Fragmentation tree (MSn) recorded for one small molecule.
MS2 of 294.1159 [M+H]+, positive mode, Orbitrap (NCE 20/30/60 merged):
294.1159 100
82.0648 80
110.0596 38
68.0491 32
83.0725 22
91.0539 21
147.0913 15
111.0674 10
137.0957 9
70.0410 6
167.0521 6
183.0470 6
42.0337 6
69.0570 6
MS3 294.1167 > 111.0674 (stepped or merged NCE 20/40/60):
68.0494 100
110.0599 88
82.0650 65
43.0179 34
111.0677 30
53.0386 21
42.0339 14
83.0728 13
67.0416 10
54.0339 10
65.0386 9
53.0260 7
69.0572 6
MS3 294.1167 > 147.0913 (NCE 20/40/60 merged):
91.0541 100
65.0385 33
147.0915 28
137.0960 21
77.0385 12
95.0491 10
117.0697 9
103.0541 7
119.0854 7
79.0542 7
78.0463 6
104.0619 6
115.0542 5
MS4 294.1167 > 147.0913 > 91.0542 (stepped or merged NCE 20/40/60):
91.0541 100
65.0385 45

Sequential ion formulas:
C15H20NO3S+ -(C9H11O2S)-> C6H9NO+
1. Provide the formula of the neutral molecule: C15H19NO3S
2. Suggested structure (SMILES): Cc1noc(C)c1CS(=O)(=O)c1ccc(C(C)C)cc1
